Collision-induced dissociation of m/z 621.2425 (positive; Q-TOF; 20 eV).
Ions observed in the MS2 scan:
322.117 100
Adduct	[2M+Na]+
Formula	C16H17N3O3
Fragments	322.117 C16H17N3NaO3+
